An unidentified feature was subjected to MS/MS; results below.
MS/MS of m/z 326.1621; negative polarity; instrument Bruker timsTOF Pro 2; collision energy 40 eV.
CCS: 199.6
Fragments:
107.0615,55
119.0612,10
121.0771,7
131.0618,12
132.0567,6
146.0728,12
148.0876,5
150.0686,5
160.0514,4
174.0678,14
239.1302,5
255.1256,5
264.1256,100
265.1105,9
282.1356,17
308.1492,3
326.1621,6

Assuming [M-H]-, subtracting the adduct gives 326.1621 + 1.0073 = 327.1694 Da for the neutral.
Neutral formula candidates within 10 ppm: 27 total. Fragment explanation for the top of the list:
C17H21N5O2 -0.5 ppm, 100%
C14H22FN5O3 -3.9 ppm, 95%
C15H26N3O3P -5.5 ppm, 99%
m/z 308.1492 unexplained by C15H26N3O3P; explained by C17H21N5O2 as C17H18N5O-.
With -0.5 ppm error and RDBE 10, C17H21N5O2 fits the fragments better than the alternatives.
What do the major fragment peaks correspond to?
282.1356 C15H16N5O-, loss of C2H4O
264.1256 C15H14N5-, loss of C2H6O2
174.0678 C9H8N3O-, loss of C8H12N2O
146.0728 C8H8N3-, loss of C9H12N2O2
107.0615 C6H7N2-, loss of C11H13N3O2
Substructures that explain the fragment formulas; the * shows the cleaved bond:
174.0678 *C(=O)N1CCc2nc(C)ncc2C1
146.0728 *N1CCc2nc(C)ncc2C1
The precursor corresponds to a C17H21N5O2 species with structure Cc1ncc2c(n1)CCN(C(=O)c1n[nH]c3c1CC(C)OC3C)C2.
